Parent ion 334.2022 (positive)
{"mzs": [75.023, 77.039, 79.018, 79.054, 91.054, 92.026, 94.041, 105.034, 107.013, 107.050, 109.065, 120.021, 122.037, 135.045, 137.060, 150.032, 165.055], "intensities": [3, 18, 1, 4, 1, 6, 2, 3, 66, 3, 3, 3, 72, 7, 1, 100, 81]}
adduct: [M+H]+
formula: C19H27NO4
precursor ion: C19H28NO4+
diagnostic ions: 135.045 = methylenedioxybenzyl or methoxybenzoyl, 105.034 = benzoyl, 77.039 = phenyl
smiles: COc1cccc(OC)c1C(=O)N1CCCC1C1CCCCC1O
instrument: Bruker timsTOF Pro 2
collision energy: 60 eV
ccs: 174.9
